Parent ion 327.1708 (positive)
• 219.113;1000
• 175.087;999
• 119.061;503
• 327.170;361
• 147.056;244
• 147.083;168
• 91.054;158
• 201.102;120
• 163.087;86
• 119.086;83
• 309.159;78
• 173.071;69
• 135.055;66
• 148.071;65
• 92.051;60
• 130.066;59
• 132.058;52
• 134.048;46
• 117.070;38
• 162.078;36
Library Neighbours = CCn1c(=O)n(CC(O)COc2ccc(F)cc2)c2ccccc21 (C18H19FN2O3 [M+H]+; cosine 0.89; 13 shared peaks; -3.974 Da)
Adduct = [M+H]+
Neutral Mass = 326.1630
Candidate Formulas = C19H22N2O3 (+1.5 ppm), C9H23FN8O2S (-4.1 ppm), C12H19FN8O2 (+6.2 ppm), C11H27ClN6OS (-6.2 ppm), C14H28FO5P (-7.1 ppm); 39 CHNOPSFCl formulas within 10 ppm
Formula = C19H22N2O3
Fragments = 219.113 C12H15N2O2+; 175.087 C10H11N2O+; 147.056 C8H7N2O+; 119.061 C7H7N2+; 91.054 C7H7+
Rdbe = 10
Smiles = CCn1c(=O)n(CC(O)COc2cccc(C)c2)c2ccccc21
Instrument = Bruker timsTOF Pro 2
Collision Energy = 20/40/60 eV combined
Ccs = 178.9
